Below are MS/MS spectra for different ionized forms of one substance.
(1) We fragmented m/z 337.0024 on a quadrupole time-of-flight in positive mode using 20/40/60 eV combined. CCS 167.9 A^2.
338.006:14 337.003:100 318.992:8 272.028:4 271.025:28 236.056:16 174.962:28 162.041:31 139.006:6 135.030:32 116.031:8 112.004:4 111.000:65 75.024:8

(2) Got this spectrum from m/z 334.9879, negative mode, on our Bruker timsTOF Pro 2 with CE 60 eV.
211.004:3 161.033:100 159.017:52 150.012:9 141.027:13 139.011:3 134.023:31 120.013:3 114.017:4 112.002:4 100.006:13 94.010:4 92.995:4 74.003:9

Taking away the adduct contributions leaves 335.9951 from 337.0024 as [M+H]+; 335.9952 from 334.9879 as [M-H]-.
From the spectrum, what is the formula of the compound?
C12H8ClF3N2O2S
Main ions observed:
from the [M+H]+ precursor, 318.992 C12H7ClF3N2OS+; 174.962 C6H4ClO2S+
Library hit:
4-chloro-N-[4-(trifluoromethyl)pyridin-2-yl]benzene-1-sulfonamide
Deduced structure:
O=S(=O)(Nc1cc(C(F)(F)F)ccn1)c1ccc(Cl)cc1
